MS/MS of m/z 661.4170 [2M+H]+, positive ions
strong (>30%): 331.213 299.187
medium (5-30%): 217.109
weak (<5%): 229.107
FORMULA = C18H26N4O2
PRECURSOR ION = C36H53N8O4+
FRAGMENTS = 331.213 C18H27N4O2+, 299.187 C17H23N4O+, 217.109 C11H13N4O+
SMILES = [nH]1c(-c2ccc(NCC(CC)(CC)OC)nc2)nc(C)c(C)c1=O
NAME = 2-{6-[(2-ethyl-2-methoxybutyl)amino]pyridin-3-yl}-5,6-dimethyl-3,4-dihydropyrimidin-4-one
INSTRUMENT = Bruker timsTOF Pro 2
COLLISION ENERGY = 20/40/60 eV combined
CCS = 274.0
